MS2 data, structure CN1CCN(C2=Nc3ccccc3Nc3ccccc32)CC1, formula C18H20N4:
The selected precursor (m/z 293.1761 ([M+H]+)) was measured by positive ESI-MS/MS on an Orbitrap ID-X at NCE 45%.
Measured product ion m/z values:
HIGH, >30%	84.081, 193.076, 236.119
MID, 5-30%	262.134
LOW, <5%	42.034
